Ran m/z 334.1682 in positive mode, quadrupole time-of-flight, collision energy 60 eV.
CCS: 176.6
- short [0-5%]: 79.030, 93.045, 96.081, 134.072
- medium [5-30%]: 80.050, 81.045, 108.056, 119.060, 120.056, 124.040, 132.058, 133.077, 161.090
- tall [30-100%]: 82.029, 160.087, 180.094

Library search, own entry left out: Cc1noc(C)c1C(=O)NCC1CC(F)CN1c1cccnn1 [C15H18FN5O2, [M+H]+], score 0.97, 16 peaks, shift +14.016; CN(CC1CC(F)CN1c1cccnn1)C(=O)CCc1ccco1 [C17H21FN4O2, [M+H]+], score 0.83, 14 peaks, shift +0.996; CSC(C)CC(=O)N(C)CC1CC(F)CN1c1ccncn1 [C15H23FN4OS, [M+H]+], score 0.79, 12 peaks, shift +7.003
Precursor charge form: [M+H]+
Formula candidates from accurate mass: C16H20FN5O2 (+2.5 ppm), C11H21ClFN9 (+5.0 ppm), C9H25F2N7S2 (+8.5 ppm), C14H28N3O2PS (-9.2 ppm); 38 CHNOPSFCl formulas within 10 ppm
Deduce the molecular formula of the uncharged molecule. C16H20FN5O2
Major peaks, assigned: 180.094 C9H11FN3+; 160.087 C9H10N3+; 133.077 C8H9N2+; 124.040 C6H6NO2+; 120.056 C6H6N3+; 119.060 C7H7N2+; 108.056 C5H6N3+; 96.081 C6H10N+
DBE: 9
Structure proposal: Cc1noc(C)c1C(=O)N(C)CC1CC(F)CN1c1cccnn1
